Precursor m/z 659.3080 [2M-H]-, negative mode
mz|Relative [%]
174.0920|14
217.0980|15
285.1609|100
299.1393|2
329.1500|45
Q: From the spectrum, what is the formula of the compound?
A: C18H22N2O4
Q: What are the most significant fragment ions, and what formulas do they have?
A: 329.1500 C18H21N2O4-; 285.1609 C17H21N2O2-; 217.0980 C12H13N2O2-
Q: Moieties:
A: carboxylic acid, amide, lactam, benzene ring, pyrrolidine
Q: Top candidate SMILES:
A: CC1(C(=O)O)CCN(C(=O)c2ccc(CN3CCCC3=O)cc2)C1
Q: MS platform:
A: Bruker timsTOF Pro 2
Q: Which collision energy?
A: 60 eV
Q: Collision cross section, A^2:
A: 249.9
